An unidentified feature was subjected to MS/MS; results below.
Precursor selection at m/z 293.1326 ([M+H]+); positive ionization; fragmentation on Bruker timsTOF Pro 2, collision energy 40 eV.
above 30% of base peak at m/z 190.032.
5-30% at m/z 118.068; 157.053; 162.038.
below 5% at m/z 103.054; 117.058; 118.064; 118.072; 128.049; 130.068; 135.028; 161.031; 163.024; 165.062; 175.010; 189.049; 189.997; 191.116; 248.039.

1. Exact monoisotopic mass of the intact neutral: 292.1245
2. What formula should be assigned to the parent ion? C15H21N2O2S+
3. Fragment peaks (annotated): 190.032 C10H8NOS+; 189.049 C10H9N2S+; 162.038 C9H8NS+; 161.031 C9H7NS+
4. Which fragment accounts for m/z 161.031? C9H7NS+
5. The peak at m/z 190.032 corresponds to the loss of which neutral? C5H13NO
6. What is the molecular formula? C15H20N2O2S
7. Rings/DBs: 7
8. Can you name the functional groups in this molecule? amide, alcohol, thiophene
9. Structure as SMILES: C(C)(C)C(CO)NC(=O)c1c[nH]cc1-c1ccc(C)s1
